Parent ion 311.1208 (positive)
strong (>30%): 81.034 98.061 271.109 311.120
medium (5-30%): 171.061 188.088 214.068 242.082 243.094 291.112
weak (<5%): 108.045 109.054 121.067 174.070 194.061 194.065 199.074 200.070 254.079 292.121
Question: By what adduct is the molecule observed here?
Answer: [M+H]+
Question: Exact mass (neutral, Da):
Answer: 310.1129
Question: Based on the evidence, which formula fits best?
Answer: C15H16F2N2O3
Question: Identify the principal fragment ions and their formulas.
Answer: 291.112 C15H16FN2O3+, 271.109 C15H15N2O3+, 243.094 C11H13F2N2O2+, 242.082 C14H12NO3+, 214.068 C10H10F2NO2+, 171.061 C9H9F2O+, 108.045 C6H6NO+, 98.061 C5H8NO+
Question: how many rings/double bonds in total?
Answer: 8
Question: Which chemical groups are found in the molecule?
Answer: urea, benzene ring, furan
Question: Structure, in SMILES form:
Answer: O=C(NCCc1ccc(OC(F)F)cc1)NCc1ccco1
Question: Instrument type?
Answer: Bruker timsTOF Pro 2
Question: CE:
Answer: 20 eV
Question: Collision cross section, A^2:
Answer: 162.0
